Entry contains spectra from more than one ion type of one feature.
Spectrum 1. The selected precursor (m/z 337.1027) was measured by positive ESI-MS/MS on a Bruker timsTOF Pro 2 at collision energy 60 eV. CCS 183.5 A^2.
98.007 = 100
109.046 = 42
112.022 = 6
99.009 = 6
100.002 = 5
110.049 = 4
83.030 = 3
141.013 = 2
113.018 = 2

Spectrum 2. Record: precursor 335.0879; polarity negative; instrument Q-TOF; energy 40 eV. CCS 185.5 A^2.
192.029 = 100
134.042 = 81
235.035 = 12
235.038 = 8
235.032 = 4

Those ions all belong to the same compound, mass 336.0954 from 337.1027 as [M+H]+, 336.0952 from 335.0879 as [M-H]-.
Q: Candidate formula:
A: C16H17FN2O3S
Q: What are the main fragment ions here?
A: from the [M-H]- precursor, 235.035 C11H8FN2OS-; 192.029 C10H7FNS-
Q: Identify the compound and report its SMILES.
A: COC(=O)CC(C)NC(=O)c1cnc(Cc2ccc(F)cc2)s1
